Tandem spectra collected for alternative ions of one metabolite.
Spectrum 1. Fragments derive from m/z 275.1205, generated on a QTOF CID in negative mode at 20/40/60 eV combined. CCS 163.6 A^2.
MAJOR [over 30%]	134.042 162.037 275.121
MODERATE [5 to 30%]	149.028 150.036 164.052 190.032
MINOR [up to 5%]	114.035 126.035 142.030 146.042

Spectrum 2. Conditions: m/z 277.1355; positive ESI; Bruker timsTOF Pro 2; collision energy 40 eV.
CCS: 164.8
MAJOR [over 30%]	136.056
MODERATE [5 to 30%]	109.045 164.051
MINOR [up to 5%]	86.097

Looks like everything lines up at 276.1278 from 275.1205 as [M-H]-; 276.1282 from 277.1355 as [M+H]+ neutral.
formula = C15H17FN2O2
fragments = from the [M+H]+ precursor, 164.051 C9H7FNO+, 136.056 C8H7FN+, 109.045 C7H6F+
smiles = CC1(C)CC1NC(=O)CN1C(=O)Cc2cc(F)ccc21
name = N-[(1S)-2,2-dimethylcyclopropyl]-2-(5-fluoro-2-oxo-2,3-dihydro-1H-indol-1-yl)acetamide
